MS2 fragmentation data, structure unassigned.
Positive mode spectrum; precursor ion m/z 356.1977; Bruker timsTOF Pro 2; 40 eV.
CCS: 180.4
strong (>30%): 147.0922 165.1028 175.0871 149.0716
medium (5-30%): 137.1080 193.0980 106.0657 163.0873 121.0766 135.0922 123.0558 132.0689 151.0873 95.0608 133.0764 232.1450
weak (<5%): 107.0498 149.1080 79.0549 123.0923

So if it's [M+H]+, the molecule itself is 356.1977 - 1.0073 = 355.1904 Da.
43 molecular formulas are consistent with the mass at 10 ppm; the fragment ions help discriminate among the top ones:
C17H26FN3O4 -0.9 ppm, 100%
C20H25N3O3 +2.3 ppm, 100%
C14H26N7O2P +5.2 ppm, 100%
Result: C20H25N3O3 (+2.3 ppm, RDBE 10). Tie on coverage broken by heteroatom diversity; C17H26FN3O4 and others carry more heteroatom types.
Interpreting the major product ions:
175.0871 C10H11N2O+, loss of C10H15NO2
165.1028 C9H13N2O+, loss of C11H13NO2
149.0716 C8H9N2O+, loss of C12H17NO2
147.0922 C9H11N2+, loss of C11H15NO3
137.1080 C8H13N2+, loss of C12H13NO3
Our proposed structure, CC1CN(C(=O)c2cn(C)nc2C2CCOCC2)Cc2ccccc2O1, matches the formula C20H25N3O3.
